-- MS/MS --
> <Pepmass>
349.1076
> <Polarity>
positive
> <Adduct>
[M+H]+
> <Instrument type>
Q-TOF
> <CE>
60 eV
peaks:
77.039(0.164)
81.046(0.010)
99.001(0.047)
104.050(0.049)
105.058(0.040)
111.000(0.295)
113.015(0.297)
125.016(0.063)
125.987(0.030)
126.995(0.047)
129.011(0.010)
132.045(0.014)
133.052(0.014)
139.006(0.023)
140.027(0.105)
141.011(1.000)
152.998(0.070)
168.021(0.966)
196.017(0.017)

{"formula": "C16H17ClN4O3", "smiles": "CC(Cn1cccn1)NC(=O)CN1C(=O)COc2ccc(Cl)cc21"}
